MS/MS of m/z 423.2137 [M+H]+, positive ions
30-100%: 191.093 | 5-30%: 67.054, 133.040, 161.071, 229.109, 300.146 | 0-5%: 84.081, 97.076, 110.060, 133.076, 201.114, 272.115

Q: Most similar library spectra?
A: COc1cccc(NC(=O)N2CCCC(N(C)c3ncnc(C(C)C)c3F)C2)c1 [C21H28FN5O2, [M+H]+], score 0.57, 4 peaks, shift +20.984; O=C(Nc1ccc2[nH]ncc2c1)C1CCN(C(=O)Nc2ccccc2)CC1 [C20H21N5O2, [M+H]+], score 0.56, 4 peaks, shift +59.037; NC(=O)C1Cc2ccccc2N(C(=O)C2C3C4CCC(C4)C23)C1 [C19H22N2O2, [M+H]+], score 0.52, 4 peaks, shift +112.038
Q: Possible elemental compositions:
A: C16H33F3N2O5S (+0.5 ppm), C22H26N6O3 (-0.5 ppm), C15H32F2N2O9 (-2.8 ppm); 61 CHNOPSFCl formulas within 5 ppm
Q: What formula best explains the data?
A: C22H26N6O3
Q: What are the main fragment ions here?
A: 229.109 C12H13N4O+; 191.093 C9H11N4O+; 161.071 C9H9N2O+; 133.040 C7H5N2O+; 67.054 C5H7+
Q: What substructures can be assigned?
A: methoxy; urea; benzene ring; piperidine; pyrazole
Q: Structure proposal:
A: COc1ccccc1NC(=O)N1CCC(n2nc(-n3nc(C)cc3C)ccc2=O)CC1
Q: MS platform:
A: Orbitrap ID-X
Q: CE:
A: NCE 60
